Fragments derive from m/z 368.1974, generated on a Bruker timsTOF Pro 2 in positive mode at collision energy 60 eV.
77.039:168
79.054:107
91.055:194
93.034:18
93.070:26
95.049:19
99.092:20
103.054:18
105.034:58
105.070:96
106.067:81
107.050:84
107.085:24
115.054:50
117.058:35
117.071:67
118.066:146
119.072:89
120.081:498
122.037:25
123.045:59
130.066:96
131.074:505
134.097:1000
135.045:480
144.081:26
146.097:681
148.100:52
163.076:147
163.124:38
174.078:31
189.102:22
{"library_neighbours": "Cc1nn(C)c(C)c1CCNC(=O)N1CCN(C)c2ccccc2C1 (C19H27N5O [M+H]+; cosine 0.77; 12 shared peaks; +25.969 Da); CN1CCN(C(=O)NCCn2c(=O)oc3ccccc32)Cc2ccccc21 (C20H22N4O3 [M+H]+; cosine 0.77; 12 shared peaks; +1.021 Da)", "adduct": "[M+H]+", "candidate_formulas": "C15H31Cl2N5O (-1.2 ppm), C21H25N3O3 (+1.4 ppm), C16H31FNO5P (-6.2 ppm); 48 CHNOPSFCl formulas within 10 ppm", "formula": "C21H25N3O3", "fragments": "163.076 C10H11O2+, 146.097 C10H12N+, 135.045 C8H7O2+, 134.097 C9H12N+, 131.074 C9H9N+, 120.081 C8H10N+, 91.055 C7H7+, 77.039 C6H5+", "smiles": "CN1CCN(C(=O)NCc2cccc3c2OCCCO3)Cc2ccccc21"}
